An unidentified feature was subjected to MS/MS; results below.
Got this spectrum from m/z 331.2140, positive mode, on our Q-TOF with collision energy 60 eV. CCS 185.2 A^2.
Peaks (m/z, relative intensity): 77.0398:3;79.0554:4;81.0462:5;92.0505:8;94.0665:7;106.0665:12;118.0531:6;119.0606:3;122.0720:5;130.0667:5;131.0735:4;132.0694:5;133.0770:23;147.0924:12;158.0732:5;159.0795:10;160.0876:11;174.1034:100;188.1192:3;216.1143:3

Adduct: [M+H]+
Formula: C18H26N4O2
Rdbe: 8
Groups: amide, morpholine, pyrazole, pyrimidine
Smiles: CCC1CN(C(=O)CCc2c(C)nc3cc(C)nn3c2C)CCO1
